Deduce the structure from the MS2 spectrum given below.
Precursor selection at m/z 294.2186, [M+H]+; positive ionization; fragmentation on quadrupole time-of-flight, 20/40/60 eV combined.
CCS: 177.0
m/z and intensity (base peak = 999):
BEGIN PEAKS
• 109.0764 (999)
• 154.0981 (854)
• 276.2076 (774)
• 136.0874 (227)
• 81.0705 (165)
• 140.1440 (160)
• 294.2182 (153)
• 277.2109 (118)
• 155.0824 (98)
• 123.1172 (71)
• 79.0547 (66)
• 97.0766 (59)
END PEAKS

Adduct [M+H]+ -> M = 294.2186 - 1.0073 = 293.2113 Da
9 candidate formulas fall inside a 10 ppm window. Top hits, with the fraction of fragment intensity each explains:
C13H28FN3O3 -0.5 ppm, 26%
C9H27N9S +1.1 ppm, 15%
C16H27N3O2 +3.4 ppm, 97%
C9H24FN9O +8.7 ppm, 34%
Assigned: C16H27N3O2; ppm error +3.4; rings + double bonds 5.
Peak-by-peak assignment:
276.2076 C16H26N3O+, loss of water (H2O)
154.0981 C7H12N3O+, loss of C9H16O
140.1440 C9H18N+, loss of C7H10N2O2
136.0874 C7H10N3+, loss of C9H18O2
123.1172 C9H15+, loss of C7H13N3O2
109.0764 C6H9N2+, loss of C10H19NO2
97.0766 C5H9N2+, loss of C11H19NO2
81.0705 C6H9+, loss of C10H19N3O2
79.0547 C6H7+, loss of C10H21N3O2
Observed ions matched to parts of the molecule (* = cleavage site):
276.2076 *CC(C)(NC(=O)Cn1nc(C)cc1C)C1CCCCC1
154.0981 *NC(=O)Cn1nc(C)cc1C
140.1440 *CC(C)(N*)C1CCCCC1
123.1172 *CC(*)(C)C1CCCCC1
All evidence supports C16H27N3O2 with the connectivity Cc1cc(C)n(CC(=O)NC(C)(CO)C2CCCCC2)n1.
